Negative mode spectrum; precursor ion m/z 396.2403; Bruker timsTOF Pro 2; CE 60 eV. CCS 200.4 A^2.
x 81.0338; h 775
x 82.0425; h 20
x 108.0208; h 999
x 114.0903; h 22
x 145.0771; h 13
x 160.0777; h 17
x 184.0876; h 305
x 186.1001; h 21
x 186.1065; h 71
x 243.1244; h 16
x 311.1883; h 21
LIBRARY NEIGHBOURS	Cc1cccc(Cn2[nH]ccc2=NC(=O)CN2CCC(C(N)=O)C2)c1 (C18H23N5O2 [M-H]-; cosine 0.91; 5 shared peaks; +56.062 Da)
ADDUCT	[M-H]-
CANDIDATE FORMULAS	C22H31N5O2 (-0.5 ppm), C19H37F2NO3S (+3.4 ppm), C20H36N3O3P (-4.7 ppm), C21H36ClN3O2 (-5.1 ppm), C17H37ClFN5S (+8.4 ppm); 36 CHNOPSFCl formulas within 10 ppm
FORMULA	C22H31N5O2
PRECURSOR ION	C22H30N5O2-
FRAGMENTS	184.0876 C11H10N3-; 108.0208 C4H2N3O-; 81.0338 C5H5O-
SMILES	C(C)(C)NC(=O)C1CCN(CC(=O)N=c2cc[nH]n2Cc2cccc(C)c2)CC1
